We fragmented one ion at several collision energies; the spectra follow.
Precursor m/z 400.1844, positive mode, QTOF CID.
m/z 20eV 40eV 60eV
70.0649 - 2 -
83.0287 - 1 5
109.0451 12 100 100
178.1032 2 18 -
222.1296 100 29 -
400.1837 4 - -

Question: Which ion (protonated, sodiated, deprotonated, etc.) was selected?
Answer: [M+H]+
Question: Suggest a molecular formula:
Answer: C22H23F2N3O2
Question: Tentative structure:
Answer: Fc1ccc(CN(Cc2nc(Cc3cccc(F)c3)no2)C2CCOCC2)cc1
